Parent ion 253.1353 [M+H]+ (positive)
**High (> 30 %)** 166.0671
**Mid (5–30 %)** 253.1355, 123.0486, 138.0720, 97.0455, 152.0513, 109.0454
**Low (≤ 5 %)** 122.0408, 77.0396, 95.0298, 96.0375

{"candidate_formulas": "C6H17FN8S (-0.3 ppm), C13H17FN2O2 (+2.4 ppm), C12H22ClFO2 (-4.8 ppm), C6H14F2N8O (+8.6 ppm); 12 CHNOPSFCl formulas within 10 ppm", "formula": "C13H17FN2O2", "diagnostic_ions": "109.0454 = fluorobenzyl", "groups": "amide; alcohol; aniline nitrogen; benzene ring; aryl fluoride", "smiles": "CN(C)c1ccc(C(=O)NC2CC(O)C2)c(F)c1", "name": "4-(dimethylamino)-2-fluoro-N-[(1s,3s)-3-hydroxycyclobutyl]benzamide", "instrument": "Bruker timsTOF Pro 2", "collision_energy": "20/40/60 eV combined", "ccs": "155.9"}
